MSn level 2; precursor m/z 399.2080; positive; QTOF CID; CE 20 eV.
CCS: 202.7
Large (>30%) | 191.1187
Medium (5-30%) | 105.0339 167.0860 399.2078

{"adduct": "[M+H]+", "formula": "C26H26N2O2", "fragments": "191.1187 C11H15N2O+; 167.0860 C13H11+; 105.0339 C7H5O+", "diagnostic_ions": "105.0339 = benzoyl", "smiles": "c1(C(=O)N2CCN(C(=O)CC(c3ccccc3)c3ccccc3)CC2)ccccc1", "name": "1-(4-benzoylpiperazin-1-yl)-3,3-diphenylpropan-1-one"}
